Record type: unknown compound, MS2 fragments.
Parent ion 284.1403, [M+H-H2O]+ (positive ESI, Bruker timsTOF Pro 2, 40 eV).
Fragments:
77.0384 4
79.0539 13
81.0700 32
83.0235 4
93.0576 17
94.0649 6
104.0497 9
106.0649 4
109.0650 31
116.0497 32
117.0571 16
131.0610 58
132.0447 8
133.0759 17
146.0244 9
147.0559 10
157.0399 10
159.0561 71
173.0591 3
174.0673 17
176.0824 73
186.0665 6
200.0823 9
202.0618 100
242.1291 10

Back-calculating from [M+H-H2O]+, 284.1403 + 17.0033 yields a neutral mass of 301.1436 Da.
There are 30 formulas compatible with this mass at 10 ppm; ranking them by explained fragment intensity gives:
C16H19N3O3 +3.1 ppm, 100%
C11H20ClN7O +6.0 ppm, 100%
C10H20N7O2P +6.6 ppm, 97%
C9H16FN9O2 +8.3 ppm, 97%
Tied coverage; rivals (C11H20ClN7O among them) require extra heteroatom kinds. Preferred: C16H19N3O3, +3.1 ppm, RDBE 9.
Candidate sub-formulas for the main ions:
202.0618 C10H8N3O2+, loss of C6H10
176.0824 C9H10N3O+, loss of C7H8O
159.0561 C9H7N2O+, loss of C7H11NO
131.0610 C8H7N2+, loss of C8H11NO2
116.0497 C8H6N+, loss of C8H12N2O2
109.0650 C7H9O+, loss of C9H9N3O
81.0700 C6H9+, loss of C10H9N3O2
Matched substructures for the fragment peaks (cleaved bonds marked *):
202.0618 *C(=O)Nc1cccc(-n2cc[nH]c2=O)c1
176.0824 *Nc1cccc(-n2cc[nH]c2=O)c1
159.0561 *c1cccc(-n2cc[nH]c2=O)c1
109.0650 *C(=O)CC1(*)CCCC1
Note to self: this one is O=C(CC1(O)CCCC1)Nc1cccc(-n2cc[nH]c2=O)c1, C16H19N3O3.
